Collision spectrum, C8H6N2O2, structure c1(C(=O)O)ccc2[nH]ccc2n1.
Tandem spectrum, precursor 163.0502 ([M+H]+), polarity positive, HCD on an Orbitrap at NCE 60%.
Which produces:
MZ=63.023 ab=12; MZ=90.034 ab=26; MZ=108.044 ab=3; MZ=117.045 ab=100; MZ=135.055 ab=58
